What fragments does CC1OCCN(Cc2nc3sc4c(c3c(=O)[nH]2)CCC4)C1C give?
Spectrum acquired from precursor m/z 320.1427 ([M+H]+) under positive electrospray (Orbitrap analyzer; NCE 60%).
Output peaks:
high, >30%: 205.0427, 178.0318, 128.1066
mid, 5-30%: 56.0492, 163.0320, 196.0424, 162.0368, 160.0211, 164.0161, 136.0212, 177.0477
low, <5%: 113.0831, 58.0649, 188.0160, 84.0804, 121.0103, 86.0596, 150.0367, 72.0440, 176.0163
